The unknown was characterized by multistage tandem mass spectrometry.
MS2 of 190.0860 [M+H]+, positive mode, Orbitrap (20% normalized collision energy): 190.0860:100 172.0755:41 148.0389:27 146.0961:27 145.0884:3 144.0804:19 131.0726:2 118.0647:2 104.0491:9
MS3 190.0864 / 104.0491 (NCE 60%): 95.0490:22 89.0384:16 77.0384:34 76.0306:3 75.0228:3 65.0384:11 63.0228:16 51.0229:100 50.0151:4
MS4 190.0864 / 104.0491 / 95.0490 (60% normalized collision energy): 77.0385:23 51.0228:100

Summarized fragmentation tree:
C11H12NO2+, minus C4H6O2 gives C7H6N+
- Give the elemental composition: C11H11NO2
- Write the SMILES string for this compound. O=C(O)c1ccc(N2CC=CC2)cc1
- Known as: 4-(2,5-dihydro-1H-pyrrol-1-yl)benzoic acid
